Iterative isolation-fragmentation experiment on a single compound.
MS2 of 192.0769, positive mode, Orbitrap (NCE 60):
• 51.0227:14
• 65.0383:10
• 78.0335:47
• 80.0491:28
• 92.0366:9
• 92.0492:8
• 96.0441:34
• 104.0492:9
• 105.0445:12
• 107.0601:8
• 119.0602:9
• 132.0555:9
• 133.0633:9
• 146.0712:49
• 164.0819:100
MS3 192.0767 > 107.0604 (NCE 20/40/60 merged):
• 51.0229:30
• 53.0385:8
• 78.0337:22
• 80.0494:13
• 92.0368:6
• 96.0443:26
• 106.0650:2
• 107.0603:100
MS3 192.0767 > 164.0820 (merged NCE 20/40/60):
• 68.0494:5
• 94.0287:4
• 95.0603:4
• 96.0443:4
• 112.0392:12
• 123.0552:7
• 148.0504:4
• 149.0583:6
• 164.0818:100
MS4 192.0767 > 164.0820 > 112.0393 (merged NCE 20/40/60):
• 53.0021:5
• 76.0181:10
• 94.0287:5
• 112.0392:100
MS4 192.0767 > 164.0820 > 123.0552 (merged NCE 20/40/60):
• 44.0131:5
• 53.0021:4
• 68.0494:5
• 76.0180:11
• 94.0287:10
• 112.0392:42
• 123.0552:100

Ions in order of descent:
C9H10N3O2+ -(CO)-> C8H10N3O+ -(C2H3N)-> C6H7N2O+
In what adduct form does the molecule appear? [M+H]+
What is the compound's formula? C9H9N3O2
Molecular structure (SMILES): Cc1nn(C)c2ncc(C(=O)O)cc12
